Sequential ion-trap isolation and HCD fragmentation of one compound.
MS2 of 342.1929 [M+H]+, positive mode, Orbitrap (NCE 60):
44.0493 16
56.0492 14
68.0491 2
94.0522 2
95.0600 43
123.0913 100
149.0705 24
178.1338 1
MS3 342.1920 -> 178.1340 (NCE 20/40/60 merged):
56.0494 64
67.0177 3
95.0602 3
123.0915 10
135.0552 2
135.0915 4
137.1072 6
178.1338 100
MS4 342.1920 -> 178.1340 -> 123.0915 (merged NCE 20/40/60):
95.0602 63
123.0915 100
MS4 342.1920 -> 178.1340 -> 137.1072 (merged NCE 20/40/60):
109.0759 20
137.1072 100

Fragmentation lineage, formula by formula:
C18H24N5O2+ -(C8H8N2O2)-> C10H16N3+ -(C3H5N)-> C7H11N2+
C18H24N5O2+ -(C8H8N2O2)-> C10H16N3+ -(C2H3N)-> C8H13N2+
1. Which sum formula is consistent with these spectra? C18H23N5O2
2. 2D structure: CCn1cnc2c1CCN(C(C)C(=O)Nc1ccc(C(N)=O)cc1)C2
